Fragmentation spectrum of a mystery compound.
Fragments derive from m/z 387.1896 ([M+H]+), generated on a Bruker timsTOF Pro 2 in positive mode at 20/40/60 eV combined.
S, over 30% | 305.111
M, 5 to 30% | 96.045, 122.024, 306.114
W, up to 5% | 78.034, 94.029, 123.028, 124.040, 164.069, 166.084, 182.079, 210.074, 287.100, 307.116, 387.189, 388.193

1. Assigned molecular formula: C19H25F3N2O3
2. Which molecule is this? 1-[2-(cyclohexyloxy)pyridine-4-carbonyl]-4-(trifluoromethyl)azepan-4-ol
3. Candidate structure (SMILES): O=C(c1ccnc(OC2CCCCC2)c1)N1CCCC(O)(C(F)(F)F)CC1
